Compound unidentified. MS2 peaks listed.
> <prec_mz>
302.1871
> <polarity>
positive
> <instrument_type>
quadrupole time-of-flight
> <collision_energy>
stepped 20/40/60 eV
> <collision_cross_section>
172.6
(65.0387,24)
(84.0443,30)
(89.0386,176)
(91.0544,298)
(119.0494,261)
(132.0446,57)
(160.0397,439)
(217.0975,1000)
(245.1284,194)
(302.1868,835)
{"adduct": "[M+H]+", "neutral_losses": "C5H11N (piperidine) to 217.0975", "formula": "C17H23N3O2", "smiles": "O=C(NCc1cccc(C(=O)N2CCCCC2)c1)N1CCC1"}
